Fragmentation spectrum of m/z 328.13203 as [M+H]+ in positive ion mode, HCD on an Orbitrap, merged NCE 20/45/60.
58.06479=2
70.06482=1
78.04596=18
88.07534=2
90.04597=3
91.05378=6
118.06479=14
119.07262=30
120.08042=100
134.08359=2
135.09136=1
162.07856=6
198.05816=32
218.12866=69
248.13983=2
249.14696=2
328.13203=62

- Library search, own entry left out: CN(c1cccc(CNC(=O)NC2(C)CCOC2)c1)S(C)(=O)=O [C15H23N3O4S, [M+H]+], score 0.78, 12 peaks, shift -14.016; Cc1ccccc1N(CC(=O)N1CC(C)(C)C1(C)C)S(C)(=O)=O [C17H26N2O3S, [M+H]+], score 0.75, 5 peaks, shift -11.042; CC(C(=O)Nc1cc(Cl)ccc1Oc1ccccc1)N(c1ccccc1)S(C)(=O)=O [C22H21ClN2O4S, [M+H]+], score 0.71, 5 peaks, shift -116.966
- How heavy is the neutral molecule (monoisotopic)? 327.1253
- Top-ranked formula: C14H21N3O4S
- Assign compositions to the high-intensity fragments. 218.12866 C12H16N3O+, 198.05816 C9H12NO2S+, 162.07856 C9H10N2O+, 120.08042 C8H10N+, 119.07262 C8H9N+, 118.06479 C8H8N+, 91.05378 C7H7+, 78.04596 C6H6+
- Neutral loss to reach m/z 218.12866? C2H6O3S
- Functional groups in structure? aniline nitrogen; sulfonamide; urea; benzene ring
- SMILES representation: CN(c1cccc(CNC(=O)NC2(C)COC2)c1)S(C)(=O)=O
